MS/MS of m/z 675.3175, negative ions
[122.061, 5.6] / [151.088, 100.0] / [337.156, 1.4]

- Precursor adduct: [2M-H]-
- Neutral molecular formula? C20H22N2O3
- Determine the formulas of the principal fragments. 151.088 C8H11N2O-; 122.061 C7H8NO-
- Total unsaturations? 11
- Structure, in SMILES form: Cc1cc2occ(CC(=O)NCc3[nH]cc(C)c(=O)c3C)c2cc1C
- Identify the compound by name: 2-(5,6-dimethyl-1-benzofuran-3-yl)-N-[(3,5-dimethyl-4-oxo-1,4-dihydropyridin-2-yl)methyl]acetamide
- MS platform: Bruker timsTOF Pro 2
- Energy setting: 60 eV
- CCS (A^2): 259.6
